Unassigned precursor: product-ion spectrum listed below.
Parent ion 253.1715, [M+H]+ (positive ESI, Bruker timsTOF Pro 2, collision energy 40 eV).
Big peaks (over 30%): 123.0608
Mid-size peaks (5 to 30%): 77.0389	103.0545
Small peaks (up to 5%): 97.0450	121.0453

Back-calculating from [M+H]+, 253.1715 - 1.0073 yields a neutral mass of 252.1642 Da.
For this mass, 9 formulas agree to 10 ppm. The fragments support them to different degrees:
C14H21FN2O +1.7 ppm, 100%
C17H20N2 +6.2 ppm, 17%
C7H18F2N8 +7.8 ppm, 92%
C14H21FN2O accounts for the largest share of fragment intensity and is selected (+1.7 ppm, RDBE 5).
Explained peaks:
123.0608 C8H8F+, loss of C6H14N2O
103.0545 C8H7+, loss of C6H15FN2O
77.0389 C6H5+, loss of C8H17FN2O; phenyl
Portions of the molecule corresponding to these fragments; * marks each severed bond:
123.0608 *Cc1cc(F)ccc1C
103.0545 *Cc1cc(*)ccc1C
These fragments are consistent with 2-{[(5-fluoro-2-methylphenyl)methyl]amino}-3,3-dimethylbutanamide, C14H21FN2O (c1cc(F)cc(CNC(C(N)=O)C(C)(C)C)c1C).
